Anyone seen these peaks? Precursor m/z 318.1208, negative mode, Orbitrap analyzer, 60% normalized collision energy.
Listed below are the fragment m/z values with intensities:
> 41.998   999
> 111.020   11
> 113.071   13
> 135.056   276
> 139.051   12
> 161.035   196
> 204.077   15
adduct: [M-H]-
formula: C14H17N5O4
smiles: NC(=O)NC(=O)c1cccc(NC(=O)CN2CCCNC2=O)c1
